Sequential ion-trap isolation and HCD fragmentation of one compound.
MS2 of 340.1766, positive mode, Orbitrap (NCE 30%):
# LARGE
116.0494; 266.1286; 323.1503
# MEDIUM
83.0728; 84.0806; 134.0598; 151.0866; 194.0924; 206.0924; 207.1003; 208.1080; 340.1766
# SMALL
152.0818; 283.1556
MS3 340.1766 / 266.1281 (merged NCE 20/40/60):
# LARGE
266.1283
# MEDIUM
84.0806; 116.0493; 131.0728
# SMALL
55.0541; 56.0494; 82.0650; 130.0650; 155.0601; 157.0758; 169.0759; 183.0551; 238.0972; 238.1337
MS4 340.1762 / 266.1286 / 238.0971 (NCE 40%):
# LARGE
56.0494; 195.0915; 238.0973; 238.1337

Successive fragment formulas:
C18H22N5O2+, minus C2H6N2O gives C16H16N3O+, minus C2H4 gives C14H12N3O+
Adduct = [M+H]+
Formula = C18H21N5O2
Smiles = n1(C)c(=O)cc(N2CCCC(N)C2)n(Cc2ccccc2C#N)c1=O
Name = Alogliptin
